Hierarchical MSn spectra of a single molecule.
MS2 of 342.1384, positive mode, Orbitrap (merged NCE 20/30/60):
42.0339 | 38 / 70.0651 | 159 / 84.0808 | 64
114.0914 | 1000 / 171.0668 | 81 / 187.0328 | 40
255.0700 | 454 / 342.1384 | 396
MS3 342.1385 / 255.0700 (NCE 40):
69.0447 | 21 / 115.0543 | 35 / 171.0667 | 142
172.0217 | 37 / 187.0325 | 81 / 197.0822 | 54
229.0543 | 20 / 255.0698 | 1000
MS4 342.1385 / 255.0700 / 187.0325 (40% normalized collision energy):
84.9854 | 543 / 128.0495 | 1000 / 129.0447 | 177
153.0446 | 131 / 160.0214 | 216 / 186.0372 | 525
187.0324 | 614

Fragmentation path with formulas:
C17H20N5OS+, minus C4H9NO gives C13H11N4S+
Adduct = [M+H]+
Formula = C17H19N5OS
Smiles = c1ccc(-c2cc(SCCN3CCOCC3)n3ncnc3n2)cc1
Name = 4-)2-)(5-Phenyl-)1,2,4(triazolo)1,5-a(pyrimidin-7-yl)sulfanyl(ethyl(morpholine
